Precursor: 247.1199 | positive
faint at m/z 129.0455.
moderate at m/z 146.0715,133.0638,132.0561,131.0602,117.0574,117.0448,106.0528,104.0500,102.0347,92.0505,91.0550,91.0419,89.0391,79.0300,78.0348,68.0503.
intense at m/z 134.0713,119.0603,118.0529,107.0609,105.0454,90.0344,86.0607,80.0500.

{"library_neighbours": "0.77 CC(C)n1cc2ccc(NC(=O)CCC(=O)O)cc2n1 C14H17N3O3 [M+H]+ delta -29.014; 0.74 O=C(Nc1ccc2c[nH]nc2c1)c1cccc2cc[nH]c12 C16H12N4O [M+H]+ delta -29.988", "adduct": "[M+H]+", "candidate_formulas": "C11H19ClN2O2 (-3.6 ppm), C12H14N4O2 (+3.9 ppm), C11H18O6 (+9.3 ppm); 12 CHNOPSFCl formulas within 10 ppm", "formula": "C12H14N4O2", "precursor_ion": "C12H15N4O2+", "smiles": "O=C(Nc1ccc2[nH]ncc2c1)C1CNCCO1", "instrument": "Bruker timsTOF Pro 2", "collision_energy": "60 eV"}
